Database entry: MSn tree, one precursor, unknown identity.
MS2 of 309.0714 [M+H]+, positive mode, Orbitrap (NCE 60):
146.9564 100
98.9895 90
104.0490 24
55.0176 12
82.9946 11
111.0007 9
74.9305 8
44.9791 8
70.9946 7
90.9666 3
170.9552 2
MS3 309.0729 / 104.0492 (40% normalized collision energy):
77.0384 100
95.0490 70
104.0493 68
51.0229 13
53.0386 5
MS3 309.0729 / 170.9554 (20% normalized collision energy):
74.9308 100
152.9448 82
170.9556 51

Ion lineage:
C14H17N2O2S2+, minus C7H11NO2S2 gives C7H6N+
Question: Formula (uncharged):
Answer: C14H16N2O2S2
Question: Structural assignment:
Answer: CCCN=C(NS(=O)(=O)c1cccs1)c1ccccc1
Question: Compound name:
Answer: N-[phenyl(propylamino)methylene]-2-thiophenesulfonamide
